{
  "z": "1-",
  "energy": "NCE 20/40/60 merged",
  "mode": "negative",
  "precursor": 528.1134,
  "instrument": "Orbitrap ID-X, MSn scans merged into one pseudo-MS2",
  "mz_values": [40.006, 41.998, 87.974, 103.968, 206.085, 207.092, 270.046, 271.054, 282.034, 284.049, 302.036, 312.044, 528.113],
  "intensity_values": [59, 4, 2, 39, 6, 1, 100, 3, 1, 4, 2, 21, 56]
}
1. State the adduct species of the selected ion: [M-H]-
2. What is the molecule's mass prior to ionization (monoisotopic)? 529.1227
3. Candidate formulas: C17H26F2N5O8PS (-0.2 ppm), C22H23N7O5S2 (+0.9 ppm), C13H26ClF6N5O6S (+1.9 ppm), C21H28ClN5O5S2 (-2.6 ppm), C29H24ClN3O3S (-3.8 ppm); 267 CHNOPSFCl formulas within 5 ppm
4. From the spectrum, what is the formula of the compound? C29H24ClN3O3S
5. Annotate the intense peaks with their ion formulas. 103.968 CN2O2S-, 41.998 CNO-, 40.006 CN2-
6. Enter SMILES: O=C(c1ccccc1Cl)N(Cc1ccc(C)cc1)Cc1ccc(-c2ccccc2S(=O)(=O)NC#N)cc1
